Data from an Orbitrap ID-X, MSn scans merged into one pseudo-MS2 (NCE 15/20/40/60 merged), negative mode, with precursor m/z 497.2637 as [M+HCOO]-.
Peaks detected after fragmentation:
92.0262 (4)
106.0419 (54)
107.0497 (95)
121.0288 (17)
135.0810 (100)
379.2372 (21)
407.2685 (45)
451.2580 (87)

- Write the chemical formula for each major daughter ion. 451.2580 C27H35N2O4-; 407.2685 C26H35N2O2-; 379.2372 C24H31N2O2-; 135.0810 C9H11O-; 121.0288 C7H5O2-; 107.0497 C7H7O-; 106.0419 C7H6O-; 92.0262 C6H4O-
- Candidate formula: C27H36N2O4
- Class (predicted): Organoheterocyclic compounds > Piperidines > Phenylpiperidines
- Any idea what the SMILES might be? CCOc1cc(CC(=O)NC(CC(C)C)c2ccccc2N2CCCCC2)ccc1C(=O)O
- What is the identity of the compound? Repaglinide
